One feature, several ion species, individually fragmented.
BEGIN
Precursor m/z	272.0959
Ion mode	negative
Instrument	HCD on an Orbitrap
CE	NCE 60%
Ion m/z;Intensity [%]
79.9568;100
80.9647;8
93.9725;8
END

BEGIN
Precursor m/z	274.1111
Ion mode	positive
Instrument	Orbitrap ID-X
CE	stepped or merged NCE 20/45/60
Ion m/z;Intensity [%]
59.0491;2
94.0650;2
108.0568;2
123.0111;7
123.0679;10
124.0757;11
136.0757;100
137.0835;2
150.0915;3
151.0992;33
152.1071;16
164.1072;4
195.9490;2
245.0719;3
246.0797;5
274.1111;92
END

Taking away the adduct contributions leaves 273.1032 from 272.0959 as [M-H]-, 273.1038 from 274.1111 as [M+H]+.
{"formula": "C12H19NO4S", "fragments": "from the [M+H]+ precursor, 152.1071 C9H14NO+; 151.0992 C9H13NO+; 136.0757 C8H10NO+; 124.0757 C7H10NO+; 123.0679 C7H9NO+", "smiles": "CCN(CCCS(=O)(=O)O)c1cccc(OC)c1"}
